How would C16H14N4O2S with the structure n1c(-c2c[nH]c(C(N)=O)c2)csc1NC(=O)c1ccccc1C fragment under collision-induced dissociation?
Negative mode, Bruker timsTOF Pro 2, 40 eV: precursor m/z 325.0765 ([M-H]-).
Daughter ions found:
**intense, 30-100%** 159.0566, 190.0080
**moderate, 5-30%** 157.0280, 161.9899, 162.0127, 162.9968, 187.9929, 189.0004, 215.9876, 281.0385, 282.0717, 308.0509
**faint, 0-5%** 122.0080, 141.0451, 161.0046, 163.0207, 280.0559
